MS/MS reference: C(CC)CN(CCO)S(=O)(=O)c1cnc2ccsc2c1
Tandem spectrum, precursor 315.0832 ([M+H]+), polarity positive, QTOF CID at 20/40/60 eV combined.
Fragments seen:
315.084 : 100 "C13H19N2O3S2+", 116.108 : 83 "C6H14NO+", 135.015 : 79 "C7H5NS+", 136.022 : 66 "C7H6NS+", 134.007 : 19 "C7H4NS+", 124.022 : 15 "C6H6NS+", 152.017 : 15, 137.019 : 11, 199.984 : 11 "C7H6NO2S2+", 151.010 : 9, 123.014 : 6, 92.050 : 6
CCS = 171.4
